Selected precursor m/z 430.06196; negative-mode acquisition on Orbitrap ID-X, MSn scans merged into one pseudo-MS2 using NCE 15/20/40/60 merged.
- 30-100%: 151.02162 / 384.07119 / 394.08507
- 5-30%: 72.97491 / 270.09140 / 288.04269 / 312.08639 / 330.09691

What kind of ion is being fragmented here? [M+Cl]-
Which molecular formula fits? C20H17N3O4S
Best-matching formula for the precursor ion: C20H17ClN3O4S-
Major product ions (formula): 394.08507 C20H16N3O4S-; 151.02162 C8H7OS-; 72.97491 C2HOS-
Loss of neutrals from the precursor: ClH (hydrogen chloride) to 394.08507
To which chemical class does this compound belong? Diazanaphthalenes / Benzodiazines
Structure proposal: Cn1c(COc2ccc(CC3SC(=O)NC3=O)cc2)nc2ccccc2c1=O
Q: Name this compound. Balaglitazone
